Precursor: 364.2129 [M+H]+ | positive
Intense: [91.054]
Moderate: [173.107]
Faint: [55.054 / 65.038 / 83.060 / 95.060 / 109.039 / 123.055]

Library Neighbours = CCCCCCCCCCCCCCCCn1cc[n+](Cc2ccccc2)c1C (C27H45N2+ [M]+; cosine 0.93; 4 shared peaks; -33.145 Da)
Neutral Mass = 363.2059
Formula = C21H25N5O
Fragments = 173.107 C11H13N2+; 123.055 C6H7N2O+; 91.054 C7H7+
Smiles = Cn1cc(C(=O)Nc2cnn(Cc3ccccc3)c2)c(C2CCCCC2)n1
Instrument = Orbitrap ID-X
Collision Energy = 60% (normalized)
